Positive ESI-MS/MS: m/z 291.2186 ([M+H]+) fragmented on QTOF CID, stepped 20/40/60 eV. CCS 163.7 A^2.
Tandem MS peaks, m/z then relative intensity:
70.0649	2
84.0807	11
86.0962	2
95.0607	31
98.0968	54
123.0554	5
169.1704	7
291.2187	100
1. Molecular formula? C16H26N4O
2. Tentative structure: Cn1cc(CC(=O)N2CCC(CN3CCCCC3)C2)cn1
